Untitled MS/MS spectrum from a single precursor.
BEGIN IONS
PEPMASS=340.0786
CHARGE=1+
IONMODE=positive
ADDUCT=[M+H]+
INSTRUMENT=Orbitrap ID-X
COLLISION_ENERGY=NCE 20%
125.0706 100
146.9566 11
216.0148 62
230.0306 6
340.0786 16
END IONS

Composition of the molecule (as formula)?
C14H17N3O3S2
SMILES:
Cc1cc(C)nc(OC2CCN(S(=O)(=O)c3cccs3)C2)n1
